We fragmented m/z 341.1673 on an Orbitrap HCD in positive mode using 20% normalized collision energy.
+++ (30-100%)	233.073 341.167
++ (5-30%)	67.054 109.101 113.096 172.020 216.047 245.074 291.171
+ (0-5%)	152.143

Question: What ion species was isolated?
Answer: [M+H]+
Question: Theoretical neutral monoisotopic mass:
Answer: 340.1598
Question: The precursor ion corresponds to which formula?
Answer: C17H23F2N2O3+
Question: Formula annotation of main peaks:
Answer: 291.171 C16H23N2O3+, 245.074 C10H11F2N2O3+, 233.073 C9H11F2N2O3+, 216.047 C9H8F2NO3+, 172.020 C7H4F2NO2+, 113.096 C7H13O+, 109.101 C8H13+, 67.054 C5H7+
Question: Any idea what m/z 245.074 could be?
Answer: C10H11F2N2O3+
Question: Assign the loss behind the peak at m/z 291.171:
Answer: CF2
Question: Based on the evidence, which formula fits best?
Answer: C17H22F2N2O3
Question: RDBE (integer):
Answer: 7
Question: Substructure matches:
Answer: amide, pyridine, morpholine
Question: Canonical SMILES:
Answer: O=C(c1ccc(OC(F)F)nc1)N1CCOC2(CCCCCC2)C1
